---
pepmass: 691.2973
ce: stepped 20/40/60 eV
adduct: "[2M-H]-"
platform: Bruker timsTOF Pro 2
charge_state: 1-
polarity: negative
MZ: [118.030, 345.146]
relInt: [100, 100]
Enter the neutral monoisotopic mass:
346.1529
Top-ranked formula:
C18H22N2O5
What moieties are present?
carboxylic acid; amide; nitrile; benzene ring
SMILES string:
CC(Oc1ccccc1C#N)C(=O)N(CCC(=O)O)CC1CCCO1
